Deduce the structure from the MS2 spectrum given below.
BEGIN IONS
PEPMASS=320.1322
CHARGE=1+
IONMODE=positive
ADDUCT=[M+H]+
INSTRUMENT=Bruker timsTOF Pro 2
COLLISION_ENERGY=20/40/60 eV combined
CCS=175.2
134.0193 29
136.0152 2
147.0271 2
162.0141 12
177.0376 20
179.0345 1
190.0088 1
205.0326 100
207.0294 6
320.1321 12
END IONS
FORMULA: C17H21NO3S
GROUPS: amide, methoxy, benzene ring, pyrrolidine, thiophene
SMILES: COCC1CCN(C(=O)c2sc3ccc(OC)cc3c2C)C1
